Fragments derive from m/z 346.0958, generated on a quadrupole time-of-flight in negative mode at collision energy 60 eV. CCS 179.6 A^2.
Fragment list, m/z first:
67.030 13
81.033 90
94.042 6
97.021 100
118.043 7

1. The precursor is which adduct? [M-H]-
2. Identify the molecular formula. C13H16F3N5OS
3. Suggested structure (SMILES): CCC(C)(NC(=O)Nc1cnn(CC(F)(F)F)c1)c1nccs1
4. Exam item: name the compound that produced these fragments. 1-[2-(1,3-thiazol-2-yl)butan-2-yl]-3-[1-(2,2,2-trifluoroethyl)-1H-pyrazol-4-yl]urea
